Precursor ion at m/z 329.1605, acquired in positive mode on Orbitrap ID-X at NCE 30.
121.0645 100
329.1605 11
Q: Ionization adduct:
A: [M+H]+
Q: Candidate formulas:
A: C14H24ClF3N2O (+0.9 ppm), C17H20N4O3 (-1.0 ppm), C12H21ClN8O (+1.6 ppm); 23 CHNOPSFCl formulas within 5 ppm
Q: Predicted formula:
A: C17H20N4O3
Q: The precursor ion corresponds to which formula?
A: C17H21N4O3+
Q: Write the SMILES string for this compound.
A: c1c(CNC(=O)c2cc(N3CCOCC3)ncn2)cccc1OC
